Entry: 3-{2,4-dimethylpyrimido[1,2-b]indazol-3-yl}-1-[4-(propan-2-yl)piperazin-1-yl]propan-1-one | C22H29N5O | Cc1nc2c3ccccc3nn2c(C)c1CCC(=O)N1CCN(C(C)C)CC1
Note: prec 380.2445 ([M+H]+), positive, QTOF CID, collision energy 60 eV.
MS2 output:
<peaks>
- 87.092 : 17
- 119.061 : 8
- 158.072 : 9
- 167.073 : 9
- 181.087 : 7
- 195.081 : 7
- 197.095 : 7
- 210.103 : 100
- 224.118 : 14
- 252.113 : 11
</peaks>
Collision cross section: 193.1
